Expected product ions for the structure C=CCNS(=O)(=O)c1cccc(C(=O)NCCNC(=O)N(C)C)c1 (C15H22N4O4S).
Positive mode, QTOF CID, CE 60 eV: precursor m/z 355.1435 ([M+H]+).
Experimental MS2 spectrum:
105.034,100% = C7H5O+; 115.055,62%; 77.039,54% = C6H5+; 72.044,37% = C3H6NO+; 121.029,24%; 120.021,16%; 93.033,15%; 117.058,10% = C8H7N+; 168.996,10% = C7H5O3S+; 104.026,9%; 92.026,7%; 146.084,7% = C9H10N2+; 147.068,6%; 130.065,6% = C9H8N+; 103.054,6%; 65.039,5%
Ion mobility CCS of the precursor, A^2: 192.7
